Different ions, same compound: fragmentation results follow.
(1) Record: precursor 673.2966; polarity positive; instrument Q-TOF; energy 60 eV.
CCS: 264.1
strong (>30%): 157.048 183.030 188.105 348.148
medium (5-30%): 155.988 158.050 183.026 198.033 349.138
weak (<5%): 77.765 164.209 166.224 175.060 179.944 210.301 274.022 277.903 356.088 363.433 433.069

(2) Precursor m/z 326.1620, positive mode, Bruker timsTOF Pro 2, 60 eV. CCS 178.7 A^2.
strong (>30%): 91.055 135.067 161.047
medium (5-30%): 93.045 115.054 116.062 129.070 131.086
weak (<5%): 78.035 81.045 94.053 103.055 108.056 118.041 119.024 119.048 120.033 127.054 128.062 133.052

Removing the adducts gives 325.1537 from 673.2966 as [2M+Na]+, 325.1547 from 326.1620 as [M+H]+.
What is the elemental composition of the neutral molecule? C17H19N5O2
Q: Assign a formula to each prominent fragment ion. from the [M+H]+ precursor, 161.047 C7H5N4O+; 135.067 C6H7N4+; 131.086 C10H11+; 116.062 C9H8+; 91.055 C7H7+
Structure, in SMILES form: O=C(Nc1nc2ccccn2n1)NC(CCCO)c1ccccc1
